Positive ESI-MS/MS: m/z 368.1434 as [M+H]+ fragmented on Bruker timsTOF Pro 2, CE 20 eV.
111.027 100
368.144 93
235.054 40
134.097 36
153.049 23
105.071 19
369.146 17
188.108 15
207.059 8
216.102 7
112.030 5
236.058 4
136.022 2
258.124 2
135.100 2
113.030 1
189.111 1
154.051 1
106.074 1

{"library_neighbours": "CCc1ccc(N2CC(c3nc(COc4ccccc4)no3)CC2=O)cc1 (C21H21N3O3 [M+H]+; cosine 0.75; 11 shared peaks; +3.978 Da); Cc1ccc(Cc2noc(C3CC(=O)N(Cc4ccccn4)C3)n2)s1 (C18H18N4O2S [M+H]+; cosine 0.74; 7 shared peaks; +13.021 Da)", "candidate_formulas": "C20H21N3O2S (+1.8 ppm), C15H16F3N7O (-2.0 ppm), C10H25ClF2N5O3P (+2.6 ppm), C12H25F4N3OS2 (-3.8 ppm), C13H24ClFN5O2P (+5.7 ppm); 86 CHNOPSFCl formulas within 10 ppm", "formula": "C20H21N3O2S", "precursor_ion": "C20H22N3O2S+", "smiles": "Cc1ccc(Cc2noc(C3CC(=O)N(CCc4ccccc4)C3)n2)s1"}
